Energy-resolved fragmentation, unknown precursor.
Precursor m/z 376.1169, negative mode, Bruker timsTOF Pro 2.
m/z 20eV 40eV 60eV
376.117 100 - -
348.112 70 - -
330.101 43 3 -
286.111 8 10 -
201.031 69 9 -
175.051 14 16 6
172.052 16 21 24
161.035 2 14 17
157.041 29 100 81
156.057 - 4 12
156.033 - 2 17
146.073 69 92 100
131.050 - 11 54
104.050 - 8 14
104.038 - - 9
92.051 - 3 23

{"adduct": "[M-H]-", "formula": "C18H15N7O3", "smiles": "n1(CC(=O)Nc2ccc(C)c(-n3cnnn3)c2)c(=O)[nH]c2ccccc2c1=O"}
